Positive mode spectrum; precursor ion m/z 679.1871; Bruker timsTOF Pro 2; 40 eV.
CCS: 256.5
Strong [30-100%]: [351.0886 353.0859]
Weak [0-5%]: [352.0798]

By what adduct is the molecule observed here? [2M+Na]+
Formula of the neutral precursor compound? C15H18ClFN2O3
